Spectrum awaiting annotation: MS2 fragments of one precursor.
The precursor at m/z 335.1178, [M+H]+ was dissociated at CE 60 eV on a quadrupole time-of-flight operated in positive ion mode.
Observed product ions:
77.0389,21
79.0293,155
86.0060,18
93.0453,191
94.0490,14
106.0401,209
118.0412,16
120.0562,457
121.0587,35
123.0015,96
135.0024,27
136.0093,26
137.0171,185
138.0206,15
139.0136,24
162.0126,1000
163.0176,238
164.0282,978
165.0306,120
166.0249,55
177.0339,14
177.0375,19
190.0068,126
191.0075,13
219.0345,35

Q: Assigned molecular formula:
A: C15H18N4O3S
Q: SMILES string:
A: O=C(NCC(O)C1CCOCC1)c1cnc(-c2ncccn2)s1
Q: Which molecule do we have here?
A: N-[2-hydroxy-2-(oxan-4-yl)ethyl]-2-(pyrimidin-2-yl)-1,3-thiazole-5-carboxamide
